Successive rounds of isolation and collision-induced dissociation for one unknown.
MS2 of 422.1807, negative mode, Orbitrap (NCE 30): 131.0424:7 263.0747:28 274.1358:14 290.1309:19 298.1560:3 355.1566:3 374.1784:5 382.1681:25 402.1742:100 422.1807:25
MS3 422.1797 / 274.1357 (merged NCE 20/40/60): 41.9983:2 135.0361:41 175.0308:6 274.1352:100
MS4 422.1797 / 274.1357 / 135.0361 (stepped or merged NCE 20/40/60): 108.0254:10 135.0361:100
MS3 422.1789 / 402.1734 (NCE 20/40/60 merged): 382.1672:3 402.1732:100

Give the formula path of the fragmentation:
C20H23F3N5O2-, minus C5H6F2N2O gives C15H17FN3O-, minus C8H13NO gives C7H4FN2-
C20H23F3N5O2-, minus FH gives C20H22F2N5O2-
1. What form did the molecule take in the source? [M-H]-
2. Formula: C20H24F3N5O2
3. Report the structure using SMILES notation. CC1CCCCN1CC(=O)Nc1ccc(F)c(NC(=O)c2cnn(C)c2C(F)F)c1
